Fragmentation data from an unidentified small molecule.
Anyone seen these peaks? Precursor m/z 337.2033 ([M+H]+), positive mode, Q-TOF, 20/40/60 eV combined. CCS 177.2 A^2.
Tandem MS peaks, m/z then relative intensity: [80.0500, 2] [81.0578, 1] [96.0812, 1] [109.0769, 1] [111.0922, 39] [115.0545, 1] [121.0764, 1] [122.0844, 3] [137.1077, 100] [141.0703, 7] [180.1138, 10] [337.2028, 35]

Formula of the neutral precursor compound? C20H24N4O. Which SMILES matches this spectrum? Cc1nn(C)c(C)c1C(C)NC(=O)NCc1cccc2ccccc12.
